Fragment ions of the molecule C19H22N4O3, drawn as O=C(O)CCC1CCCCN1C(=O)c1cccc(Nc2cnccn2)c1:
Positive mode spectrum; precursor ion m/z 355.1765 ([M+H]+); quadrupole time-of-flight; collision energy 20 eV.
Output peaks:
STRONG (above 30% of base peak): [198.0671, 355.1771]
MEDIUM (5-30%): [140.1079, 216.0774]
WEAK (below 5%): [170.0724]
